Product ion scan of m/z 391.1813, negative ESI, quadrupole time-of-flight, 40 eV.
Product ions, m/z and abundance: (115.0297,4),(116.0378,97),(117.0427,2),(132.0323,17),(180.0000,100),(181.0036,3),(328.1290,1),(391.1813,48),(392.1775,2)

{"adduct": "[M-H]-", "candidate_formulas": "C19H28N4O3S (+0.9 ppm), C16H26F6N2O2 (-3.2 ppm), C16H30Cl2N6O (+7.0 ppm), C15H30ClN6O2P (+7.5 ppm); 86 CHNOPSFCl formulas within 10 ppm", "formula": "C19H28N4O3S", "precursor_ion": "C19H27N4O3S-", "groups": "tertiary amine, nitrile, sulfonamide, pyridine, piperidine, morpholine", "name": "5-({4-[(2,6-dimethylmorpholin-4-yl)methyl]piperidin-1-yl}sulfonyl)-2-methylpyridine-3-carbonitrile", "smiles": "Cc1ncc(S(=O)(=O)N2CCC(CN3CC(C)OC(C)C3)CC2)cc1C#N"}
